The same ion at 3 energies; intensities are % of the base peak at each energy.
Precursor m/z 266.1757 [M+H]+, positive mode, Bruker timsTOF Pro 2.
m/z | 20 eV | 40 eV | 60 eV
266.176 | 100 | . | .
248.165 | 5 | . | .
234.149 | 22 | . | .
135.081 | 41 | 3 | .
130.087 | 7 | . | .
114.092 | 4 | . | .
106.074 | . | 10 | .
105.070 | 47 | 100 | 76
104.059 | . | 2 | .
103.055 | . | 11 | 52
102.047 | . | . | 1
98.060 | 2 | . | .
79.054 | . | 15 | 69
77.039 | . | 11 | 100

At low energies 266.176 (C15H24NO3+) dominates the spectrum; 77.039 (C6H5+) does so at high energies.
fragments	234.149 C14H20NO2+, 135.081 C9H11O+, 105.070 C8H9+, 103.055 C8H7+, 79.054 C6H7+, 77.039 C6H5+
formula	C15H23NO3
smiles	COCc1cccc(CN2CC(OC)CC2CO)c1
